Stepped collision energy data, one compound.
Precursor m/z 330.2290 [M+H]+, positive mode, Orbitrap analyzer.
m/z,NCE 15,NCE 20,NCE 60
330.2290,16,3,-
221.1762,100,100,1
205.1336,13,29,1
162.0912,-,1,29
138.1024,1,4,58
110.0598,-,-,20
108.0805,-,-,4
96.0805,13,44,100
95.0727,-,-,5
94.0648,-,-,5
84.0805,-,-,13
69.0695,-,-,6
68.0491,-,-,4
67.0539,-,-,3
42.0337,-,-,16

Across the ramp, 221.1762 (C12H21N4+) is the base peak at the low end and 96.0805 (C6H10N+) at the high end.
Question: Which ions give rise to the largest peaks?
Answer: 221.1762 C12H21N4+, 205.1336 C12H17N2O+, 162.0912 C10H12NO+, 138.1024 C7H12N3+, 110.0598 C6H8NO+, 96.0805 C6H10N+, 84.0805 C5H10N+, 42.0337 C2H4N+
Question: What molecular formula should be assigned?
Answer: C18H27N5O
Question: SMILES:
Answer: Cc1cccnc1OC1CCN(Cc2nnc(C(C)C)n2C)CC1
